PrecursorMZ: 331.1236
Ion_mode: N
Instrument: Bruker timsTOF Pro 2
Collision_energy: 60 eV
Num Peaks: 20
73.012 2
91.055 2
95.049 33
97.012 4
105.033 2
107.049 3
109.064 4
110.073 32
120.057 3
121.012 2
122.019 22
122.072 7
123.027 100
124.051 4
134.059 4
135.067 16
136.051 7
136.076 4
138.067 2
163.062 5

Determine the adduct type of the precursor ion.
[M-H]-
Best-fit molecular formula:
C16H20N4O2S
Structure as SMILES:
CCc1n[nH]c(C2CN(C(=O)c3sccc3C3CC3)CCO2)n1
Structure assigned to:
4-(3-cyclopropylthiophene-2-carbonyl)-2-(3-ethyl-1H-1,2,4-triazol-5-yl)morpholine
